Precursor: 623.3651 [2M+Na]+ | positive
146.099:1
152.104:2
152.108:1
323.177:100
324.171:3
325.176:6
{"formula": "C15H28N2O2S", "precursor_ion": "C30H56N4NaO4S2+", "rdbe": "3", "smiles": "CCSC1CCC(NC(=O)NC2CCCCC2CO)C1", "instrument": "Bruker timsTOF Pro 2", "collision_energy": "40 eV", "ccs": "258.0"}
